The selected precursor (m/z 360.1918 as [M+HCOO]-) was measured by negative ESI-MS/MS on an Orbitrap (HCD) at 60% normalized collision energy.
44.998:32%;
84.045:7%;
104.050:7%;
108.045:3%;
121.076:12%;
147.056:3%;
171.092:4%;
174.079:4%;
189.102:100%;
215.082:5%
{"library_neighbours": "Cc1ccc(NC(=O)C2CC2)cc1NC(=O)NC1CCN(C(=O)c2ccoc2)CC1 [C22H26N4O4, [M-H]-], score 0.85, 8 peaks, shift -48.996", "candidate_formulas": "C11H22FN9O (+1.5 ppm), C18H25N3O2 (-3.4 ppm), C10H27ClFN7O (-4.3 ppm); 9 CHNOPSFCl formulas within 5 ppm", "formula": "C18H25N3O2", "fragments": "215.082 C12H11N2O2-; 189.102 C11H13N2O-; 174.079 C10H10N2O-; 171.092 C11H11N2-; 121.076 C7H9N2-; 108.045 C6H6NO-; 104.050 C7H6N-; 84.045 C4H6NO-", "rdbe": "8", "smiles": "Cc1ccc(NC(=O)NC2CCCCC2)cc1NC(=O)C1CC1"}
